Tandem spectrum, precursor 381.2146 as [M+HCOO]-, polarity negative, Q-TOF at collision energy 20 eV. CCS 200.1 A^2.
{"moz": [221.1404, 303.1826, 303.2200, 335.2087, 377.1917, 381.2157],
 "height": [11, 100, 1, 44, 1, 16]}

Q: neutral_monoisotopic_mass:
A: 336.2161
Q: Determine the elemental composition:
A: C17H28N4O3
Q: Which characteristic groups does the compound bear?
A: amide, methoxy, piperidine, pyrazole
Q: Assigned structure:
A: COC(C)(C)CC(=O)N1CCC(CNC(=O)c2cnn(C)c2)CC1
